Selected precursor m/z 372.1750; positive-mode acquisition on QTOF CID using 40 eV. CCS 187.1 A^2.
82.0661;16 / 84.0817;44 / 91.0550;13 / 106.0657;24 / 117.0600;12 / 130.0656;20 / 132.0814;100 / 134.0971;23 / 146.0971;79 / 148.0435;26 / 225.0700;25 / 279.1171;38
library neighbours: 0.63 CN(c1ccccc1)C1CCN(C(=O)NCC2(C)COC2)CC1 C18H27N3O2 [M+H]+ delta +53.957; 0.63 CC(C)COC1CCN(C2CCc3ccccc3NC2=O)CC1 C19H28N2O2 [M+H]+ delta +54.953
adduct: [M+H]+
candidate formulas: C14H31Cl2N5S (0.0 ppm), C20H25N3O2S (+2.6 ppm), C12H30ClN7S2 (-4.1 ppm), C11H25N5O9 (+6.7 ppm), C22H26ClNO2 (+6.8 ppm); 69 CHNOPSFCl formulas within 10 ppm
formula: C20H25N3O2S
fragments: 146.0971 C10H12N+; 132.0814 C9H10N+; 84.0817 C5H10N+
diagnostic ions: 91.0550 = benzyl/tropylium, 84.0817 = tetrahydropyridinium (piperidine type)
rdbe: 10
smiles: S(=O)(=O)(N1CCc2ccccc2C1)N1CCCC(Nc2ccccc2)C1
